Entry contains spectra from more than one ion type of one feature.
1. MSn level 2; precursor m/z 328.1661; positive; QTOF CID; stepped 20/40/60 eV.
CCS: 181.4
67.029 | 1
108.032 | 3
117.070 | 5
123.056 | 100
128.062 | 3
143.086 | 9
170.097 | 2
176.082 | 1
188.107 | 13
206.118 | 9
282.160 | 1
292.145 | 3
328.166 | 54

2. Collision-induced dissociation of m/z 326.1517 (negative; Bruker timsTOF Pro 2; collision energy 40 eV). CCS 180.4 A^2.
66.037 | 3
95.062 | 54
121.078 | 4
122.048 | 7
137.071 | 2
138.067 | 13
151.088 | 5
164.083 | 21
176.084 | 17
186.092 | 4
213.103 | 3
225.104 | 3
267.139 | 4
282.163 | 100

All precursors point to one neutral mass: 327.1588 from 328.1661 as [M+H]+; 327.1590 from 326.1517 as [M-H]-.
FORMULA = C18H21N3O3
FRAGMENTS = from the [M+H]+ precursor, 206.118 C12H16NO2+; 188.107 C12H14NO+; 143.086 C11H11+; 123.056 C6H7N2O+; 117.070 C9H9+
SMILES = CCc1cc(C(=O)N2CCC(c3ccccc3C(=O)O)CC2)n[nH]1
NAME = 2-[1-(5-ethyl-1H-pyrazole-3-carbonyl)piperidin-4-yl]benzoic acid
